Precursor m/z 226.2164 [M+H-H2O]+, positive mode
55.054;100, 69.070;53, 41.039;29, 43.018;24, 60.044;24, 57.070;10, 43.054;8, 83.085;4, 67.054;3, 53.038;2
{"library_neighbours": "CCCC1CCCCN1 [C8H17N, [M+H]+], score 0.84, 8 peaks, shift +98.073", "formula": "C14H29NO2", "fragments": "69.070 C5H9+, 60.044 C2H6NO+, 55.054 C4H7+, 43.018 C2H3O+, 41.039 C3H5+", "diagnostic_ions": "57.070 = butyl cation", "class": "Organic oxygen compounds > Organooxygen compounds > Alcohols and polyols", "smiles": "CC(=O)NCCCCCCCCCC(C)(C)O", "instrument": "Orbitrap ID-X", "collision_energy": "NCE 60%"}
